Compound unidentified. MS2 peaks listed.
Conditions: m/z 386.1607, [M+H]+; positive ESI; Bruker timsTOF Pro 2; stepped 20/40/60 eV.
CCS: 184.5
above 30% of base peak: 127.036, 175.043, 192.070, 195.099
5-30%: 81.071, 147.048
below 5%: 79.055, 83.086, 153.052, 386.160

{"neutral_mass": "385.1523", "formula": "C19H25F2NO3S", "smiles": "O=C(CC1CCCS(=O)(=O)C1)NC1(c2ccc(F)cc2F)CCCCC1"}
